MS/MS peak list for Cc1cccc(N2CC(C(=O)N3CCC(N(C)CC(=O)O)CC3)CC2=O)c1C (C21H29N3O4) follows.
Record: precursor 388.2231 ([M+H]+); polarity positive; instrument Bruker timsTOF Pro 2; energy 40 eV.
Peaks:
|| mass/charge || RelativeIntensity ||
|| 84.0821 || 15 ||
|| 134.0972 || 100 ||
|| 174.1285 || 6 ||
|| 188.1078 || 15 ||
|| 211.1448 || 12 ||
|| 216.1030 || 5 ||
|| 255.1346 || 10 ||
|| 299.1764 || 19 ||
CCS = 191.6
